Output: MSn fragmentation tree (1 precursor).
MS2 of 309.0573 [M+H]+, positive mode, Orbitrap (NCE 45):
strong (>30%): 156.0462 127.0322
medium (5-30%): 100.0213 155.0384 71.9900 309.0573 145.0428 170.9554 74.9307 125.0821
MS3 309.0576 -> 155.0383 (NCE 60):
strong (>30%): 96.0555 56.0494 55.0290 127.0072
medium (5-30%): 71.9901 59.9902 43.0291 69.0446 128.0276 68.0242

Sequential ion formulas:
C13H14ClN4OS+ -(C8H7ClO)-> C5H7N4S+
{"formula": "C13H13ClN4OS", "smiles": "O=C(CSC1=NNC2=NCCCN21)c1ccc(Cl)cc1"}
